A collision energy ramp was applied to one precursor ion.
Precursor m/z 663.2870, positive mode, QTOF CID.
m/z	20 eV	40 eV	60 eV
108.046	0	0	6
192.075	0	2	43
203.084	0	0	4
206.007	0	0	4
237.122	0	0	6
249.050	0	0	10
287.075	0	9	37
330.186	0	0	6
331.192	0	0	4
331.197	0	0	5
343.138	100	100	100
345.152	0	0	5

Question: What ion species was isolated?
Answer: [2M+Na]+
Question: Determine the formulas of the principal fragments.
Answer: 343.138 C15H20N4NaO4+, 287.075 C11H12N4NaO4+, 192.075 C7H11N3NaO2+
Question: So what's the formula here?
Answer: C15H20N4O4
Question: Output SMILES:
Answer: CCC(C)c1cc(C(=O)N2CCOCC2c2nnc(C)o2)on1
